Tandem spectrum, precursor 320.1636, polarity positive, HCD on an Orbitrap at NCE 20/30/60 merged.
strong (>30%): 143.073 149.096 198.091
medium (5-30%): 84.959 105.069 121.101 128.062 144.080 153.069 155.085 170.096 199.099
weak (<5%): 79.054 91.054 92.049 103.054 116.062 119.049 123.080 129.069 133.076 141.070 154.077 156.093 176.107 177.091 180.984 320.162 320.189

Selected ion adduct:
[M+H]+
What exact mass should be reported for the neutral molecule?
319.1572
What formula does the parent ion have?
C21H22NO2+
Main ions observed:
198.091 C13H12NO+; 170.096 C12H12N+; 149.096 C10H13O+; 143.073 C10H9N+; 105.069 C8H9+
Ion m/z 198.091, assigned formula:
C13H12NO+
Neutral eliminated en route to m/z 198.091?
C8H10O
Assigned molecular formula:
C21H21NO2
Hydrogen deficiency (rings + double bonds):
12
Substructures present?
amide, benzene ring
Candidate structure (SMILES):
N(C(=O)C(C)Oc1ccc(C)cc1C)c1ccc2ccccc2c1
